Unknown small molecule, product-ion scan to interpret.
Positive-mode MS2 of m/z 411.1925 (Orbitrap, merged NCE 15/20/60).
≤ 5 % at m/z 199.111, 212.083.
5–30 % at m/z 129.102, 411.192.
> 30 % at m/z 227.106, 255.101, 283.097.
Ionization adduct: [M+H]+. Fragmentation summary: 283.097 C17H15O4+, 255.101 C16H15O3+, 227.106 C15H15O2+. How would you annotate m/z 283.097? C17H15O4+. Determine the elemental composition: C23H26N2O5. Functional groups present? amide; benzene ring; piperidine; furan. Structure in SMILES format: Cc1oc2c(C)c3oc(=O)c(CC(=O)N4CCC(C(N)=O)CC4)c(C)c3cc2c1C.
